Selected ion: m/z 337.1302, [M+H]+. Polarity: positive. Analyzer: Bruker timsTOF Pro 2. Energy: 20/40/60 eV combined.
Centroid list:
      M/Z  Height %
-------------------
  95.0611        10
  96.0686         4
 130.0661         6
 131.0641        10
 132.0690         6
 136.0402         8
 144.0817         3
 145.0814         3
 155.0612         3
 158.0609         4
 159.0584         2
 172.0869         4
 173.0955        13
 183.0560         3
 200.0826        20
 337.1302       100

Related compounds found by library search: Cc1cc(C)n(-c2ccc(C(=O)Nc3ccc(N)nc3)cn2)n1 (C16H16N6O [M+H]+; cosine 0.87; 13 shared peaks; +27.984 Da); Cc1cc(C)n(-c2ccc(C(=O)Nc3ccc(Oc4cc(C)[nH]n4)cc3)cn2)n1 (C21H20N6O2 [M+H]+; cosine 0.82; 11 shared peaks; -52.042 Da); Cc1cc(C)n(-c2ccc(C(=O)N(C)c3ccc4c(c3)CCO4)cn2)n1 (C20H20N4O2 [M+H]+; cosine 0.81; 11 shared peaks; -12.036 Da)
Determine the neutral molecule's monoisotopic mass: 336.1222
What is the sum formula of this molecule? C18H16N4O3
Precursor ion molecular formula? C18H17N4O3+
Groups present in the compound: amide, benzene ring, pyridine, pyrazole
Deduced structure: Cc1cc(C)n(-c2ccc(C(=O)Nc3ccc4c(c3)OCO4)cn2)n1
